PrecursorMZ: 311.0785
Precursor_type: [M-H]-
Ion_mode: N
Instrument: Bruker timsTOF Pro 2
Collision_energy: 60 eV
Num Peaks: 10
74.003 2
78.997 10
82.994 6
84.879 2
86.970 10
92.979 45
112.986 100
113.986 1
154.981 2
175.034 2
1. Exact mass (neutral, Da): 312.0856
2. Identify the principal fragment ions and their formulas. 112.986 C5H2FS-, 92.979 C5HS-
3. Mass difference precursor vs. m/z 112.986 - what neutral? C8H11FN4O
4. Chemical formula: C13H14F2N4OS
5. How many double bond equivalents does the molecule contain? 8
6. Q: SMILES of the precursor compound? Cc1nc2n(n1)CC(NC(=O)c1ccsc1C(F)F)CC2
